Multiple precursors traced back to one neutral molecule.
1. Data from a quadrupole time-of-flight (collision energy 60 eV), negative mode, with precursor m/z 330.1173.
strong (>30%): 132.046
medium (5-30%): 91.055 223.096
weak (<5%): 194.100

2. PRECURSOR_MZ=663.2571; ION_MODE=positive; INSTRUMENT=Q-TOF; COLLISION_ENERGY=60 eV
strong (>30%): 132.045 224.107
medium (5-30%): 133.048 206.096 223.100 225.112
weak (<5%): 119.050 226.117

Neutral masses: 331.1246 from 330.1173 as [M-H]-; 331.1249 from 663.2571 as [2M+H]+.
- Give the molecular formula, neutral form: C18H21NO3S
- Assign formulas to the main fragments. from the [2M+H]+ precursor, 224.107 C15H14NO+; 206.096 C15H12N+; 132.045 C8H6NO+; 119.050 C8H7O+
- Enter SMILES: COCCS(=O)Cc1cccc(NC(=O)c2cccc(C)c2)c1
